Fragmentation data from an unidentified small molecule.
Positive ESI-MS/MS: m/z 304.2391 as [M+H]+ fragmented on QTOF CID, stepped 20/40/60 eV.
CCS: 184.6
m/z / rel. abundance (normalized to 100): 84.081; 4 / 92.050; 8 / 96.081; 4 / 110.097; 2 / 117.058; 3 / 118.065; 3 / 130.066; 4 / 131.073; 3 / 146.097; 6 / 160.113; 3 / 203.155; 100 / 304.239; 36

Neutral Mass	303.2311
Formula	C18H29N3O
Rdbe	6
Groups	amide, tertiary amine, pyridine, piperidine
Name	N-(2-methylpropyl)-2-{4-[(pyridin-3-yl)methyl]piperidin-1-yl}propanamide
Smiles	CC(C)CNC(=O)C(C)N1CCC(Cc2cccnc2)CC1
